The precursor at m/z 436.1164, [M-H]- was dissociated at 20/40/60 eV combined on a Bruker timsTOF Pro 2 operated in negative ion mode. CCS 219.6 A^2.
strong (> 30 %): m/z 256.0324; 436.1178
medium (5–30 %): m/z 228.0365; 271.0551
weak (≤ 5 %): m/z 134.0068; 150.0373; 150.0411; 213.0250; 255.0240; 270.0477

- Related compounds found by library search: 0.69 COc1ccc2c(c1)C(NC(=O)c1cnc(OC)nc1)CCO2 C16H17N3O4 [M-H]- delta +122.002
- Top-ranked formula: C23H23N3O2S2
- Propose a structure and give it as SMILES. COc1ccc(-c2cc3nc(CN(C)Cc4ccc(SC)cc4)[nH]c(=O)c3s2)cc1
